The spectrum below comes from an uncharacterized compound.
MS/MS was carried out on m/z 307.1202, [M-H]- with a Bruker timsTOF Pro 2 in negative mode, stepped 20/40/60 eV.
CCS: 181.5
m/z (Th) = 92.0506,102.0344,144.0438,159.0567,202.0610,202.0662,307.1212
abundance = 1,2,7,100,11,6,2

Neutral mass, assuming [M-H]-: 307.1202 + 1.0073 = 308.1275 Da.
Q: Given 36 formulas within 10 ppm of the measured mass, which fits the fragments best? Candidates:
C8H18FN8O2P +0.1 ppm, 100%
C17H16N4O2 +0.5 ppm, 100%
C14H17FN4O3 -3.2 ppm, 100%
C10H13FN10O +5.5 ppm, 100%
C13H12N10 +9.2 ppm, 96%
Coverage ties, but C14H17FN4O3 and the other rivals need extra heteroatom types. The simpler C17H16N4O2 is right (+0.5 ppm; RDBE 12).
Going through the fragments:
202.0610 C10H8N3O2-, loss of C7H7N
159.0567 C9H7N2O-, loss of C8H8N2O
144.0438 C9H6NO-, loss of C8H9N3O
This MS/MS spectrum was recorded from O=C(NCCc1ccncc1)Nc1cc(-c2ccccc2)on1, which has the formula C17H16N4O2.
